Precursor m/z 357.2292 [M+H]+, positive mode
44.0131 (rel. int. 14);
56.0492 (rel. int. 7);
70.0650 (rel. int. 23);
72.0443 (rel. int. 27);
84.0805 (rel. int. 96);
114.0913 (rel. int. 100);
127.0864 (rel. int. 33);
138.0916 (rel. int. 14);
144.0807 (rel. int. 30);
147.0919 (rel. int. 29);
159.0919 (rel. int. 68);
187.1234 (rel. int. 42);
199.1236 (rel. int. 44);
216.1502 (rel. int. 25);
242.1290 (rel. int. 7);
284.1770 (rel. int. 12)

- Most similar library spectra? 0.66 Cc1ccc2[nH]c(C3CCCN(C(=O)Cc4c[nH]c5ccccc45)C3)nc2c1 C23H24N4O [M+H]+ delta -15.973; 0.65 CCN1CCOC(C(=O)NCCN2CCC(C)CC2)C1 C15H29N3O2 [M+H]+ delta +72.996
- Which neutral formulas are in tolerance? C13H28N10S (0.0 ppm), C11H30FN8O2P (+1.6 ppm), C20H28N4O2 (+2.0 ppm), C10H29FN10OS (-3.2 ppm), C20H36OS2 (+3.3 ppm); 17 CHNOPSFCl formulas within 5 ppm
- Chemical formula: C20H28N4O2
- Are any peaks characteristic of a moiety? 84.0805 = tetrahydropyridinium (piperidine type)
- Functional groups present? amide; benzene ring; piperidine; imidazole
- Resolved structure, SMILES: CCNC(=O)CCCC(=O)N1CCCC(c2nc3ccc(C)cc3[nH]2)C1
- Which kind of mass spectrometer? Orbitrap ID-X
- Collision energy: 60% (normalized)
